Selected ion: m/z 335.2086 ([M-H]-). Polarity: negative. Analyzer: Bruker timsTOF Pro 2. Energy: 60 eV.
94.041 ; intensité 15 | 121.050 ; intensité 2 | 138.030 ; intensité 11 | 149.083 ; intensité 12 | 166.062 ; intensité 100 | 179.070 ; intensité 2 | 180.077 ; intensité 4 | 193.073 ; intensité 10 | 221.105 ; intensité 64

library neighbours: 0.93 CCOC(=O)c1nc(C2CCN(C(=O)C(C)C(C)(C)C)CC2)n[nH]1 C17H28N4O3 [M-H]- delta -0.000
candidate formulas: C17H28N4O3 (-0.8 ppm), C15H25FN8 (-8.2 ppm), C17H28F4N2 (-8.9 ppm); 19 CHNOPSFCl formulas within 10 ppm
formula: C17H28N4O3
fragments: 221.105 C10H13N4O2-, 166.062 C7H8N3O2-, 94.041 C4H4N3-
groups: ester; amide; piperidine
smiles: N1(C(=O)C(C)(C)C(C)C)CCC(c2n[nH]c(C(=O)OCC)n2)CC1
